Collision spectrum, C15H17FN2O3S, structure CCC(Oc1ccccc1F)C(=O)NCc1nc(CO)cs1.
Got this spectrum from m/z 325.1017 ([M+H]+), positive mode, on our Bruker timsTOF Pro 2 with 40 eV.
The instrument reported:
98.0061:15, 111.0247:30, 112.0221:35, 125.0173:17, 125.0402:96
128.0171:76, 144.0817:35, 153.0124:19, 153.0716:100, 163.0558:17
222.0389:28, 262.0700:17
CCS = 173.5
